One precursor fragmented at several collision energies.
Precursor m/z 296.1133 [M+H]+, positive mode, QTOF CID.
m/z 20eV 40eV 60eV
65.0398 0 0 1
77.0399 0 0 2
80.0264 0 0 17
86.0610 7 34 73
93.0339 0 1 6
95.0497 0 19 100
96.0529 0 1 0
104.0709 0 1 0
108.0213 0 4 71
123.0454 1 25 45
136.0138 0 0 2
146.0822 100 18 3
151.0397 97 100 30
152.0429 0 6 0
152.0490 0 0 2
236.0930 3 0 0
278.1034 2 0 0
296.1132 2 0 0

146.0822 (C6H12NO3+) is most intense at low collision energy but is overtaken by 95.0497 (C6H7O+) at high collision energy.
Q: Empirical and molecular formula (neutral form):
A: C14H17NO6
Q: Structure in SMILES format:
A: COc1ccc(O)c(C(=O)N2CCOCC2CC(=O)O)c1
